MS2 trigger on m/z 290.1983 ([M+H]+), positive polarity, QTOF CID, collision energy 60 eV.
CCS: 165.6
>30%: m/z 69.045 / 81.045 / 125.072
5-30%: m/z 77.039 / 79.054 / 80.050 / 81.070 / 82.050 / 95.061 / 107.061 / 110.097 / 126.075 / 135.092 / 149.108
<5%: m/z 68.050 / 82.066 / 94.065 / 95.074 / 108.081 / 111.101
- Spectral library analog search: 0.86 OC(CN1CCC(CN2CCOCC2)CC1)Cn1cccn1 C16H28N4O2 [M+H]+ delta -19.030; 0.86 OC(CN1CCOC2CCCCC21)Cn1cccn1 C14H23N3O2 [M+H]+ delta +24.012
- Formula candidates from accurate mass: C15H23N5O (+2.6 ppm), C14H28ClN3O (-3.7 ppm), C10H23F4N5 (+7.1 ppm), C14H27NO5 (+7.3 ppm), C12H27N5OS (-9.0 ppm); 8 CHNOPSFCl formulas within 10 ppm
- Based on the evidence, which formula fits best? C15H23N5O
- Assign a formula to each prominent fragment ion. 125.072 C6H9N2O+; 110.097 C7H12N+; 107.061 C6H7N2+; 95.061 C5H7N2+; 81.070 C6H9+; 81.045 C4H5N2+; 79.054 C6H7+; 69.045 C3H5N2+
- Please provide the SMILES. c1cnn(CC2CCN(CC(O)Cn3cccn3)CC2)c1
- Exam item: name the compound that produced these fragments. 1-(1H-pyrazol-1-yl)-3-{4-[(1H-pyrazol-1-yl)methyl]piperidin-1-yl}propan-2-ol
